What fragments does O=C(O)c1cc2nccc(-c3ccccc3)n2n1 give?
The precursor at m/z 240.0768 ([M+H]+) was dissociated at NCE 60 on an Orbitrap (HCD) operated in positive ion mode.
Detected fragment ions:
- Large [above 30% of base peak]: 167.0608 / 153.0450 / 140.0497 / 128.0497 / 115.0544 / 103.0544
- Medium [5-30%]: 194.0718 / 103.0418
